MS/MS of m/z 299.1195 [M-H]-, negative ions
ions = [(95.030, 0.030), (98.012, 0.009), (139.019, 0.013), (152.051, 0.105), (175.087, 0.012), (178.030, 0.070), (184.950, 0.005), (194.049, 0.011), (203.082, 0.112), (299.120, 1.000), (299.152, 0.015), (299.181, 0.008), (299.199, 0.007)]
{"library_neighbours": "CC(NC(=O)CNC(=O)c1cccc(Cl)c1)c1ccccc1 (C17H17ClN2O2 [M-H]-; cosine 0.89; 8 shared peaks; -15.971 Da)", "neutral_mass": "300.1274", "formula": "C17H17FN2O2", "fragments": "203.082 C11H11N2O2-, 95.030 C6H4F-", "smiles": "CC(NC(=O)CNC(=O)c1cccc(F)c1)c1ccccc1", "instrument": "Orbitrap ID-X", "collision_energy": "NCE 20%"}
